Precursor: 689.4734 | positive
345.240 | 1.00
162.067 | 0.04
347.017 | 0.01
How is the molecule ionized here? [2M+H]+. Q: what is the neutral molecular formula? C18H28N6O. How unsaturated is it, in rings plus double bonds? 8. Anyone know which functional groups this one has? tertiary amine; urea; piperazine; pyrrolidine; pyrimidine. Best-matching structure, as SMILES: CCN1CCN(C2CCN(C(=O)Nc3cnc(C4CC4)nc3)C2)CC1. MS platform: Bruker timsTOF Pro 2. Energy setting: 20 eV. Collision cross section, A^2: 255.5.
